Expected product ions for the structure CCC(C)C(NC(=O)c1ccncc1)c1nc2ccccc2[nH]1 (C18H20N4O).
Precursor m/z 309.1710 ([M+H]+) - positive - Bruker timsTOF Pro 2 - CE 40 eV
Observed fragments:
78.0341[5%][C5H4N+] 106.0294[13%][C6H4NO+] 119.0614[10%][C7H7N2+] 123.0562[4%][C6H7N2O+] 131.0614[59%][C8H7N2+] 132.0688[55%][C8H8N2+] 145.0769[16%][C9H9N2+] 146.0710[2%][C8H8N3+] 146.0839[10%][C9H10N2+] 157.0759[3%][C10H9N2+]
158.0845[8%][C10H10N2+] 159.0918[4%][C10H11N2+] 171.0925[5%][C11H11N2+] 172.1003[17%][C11H12N2+] 187.1236[100%][C12H15N2+]
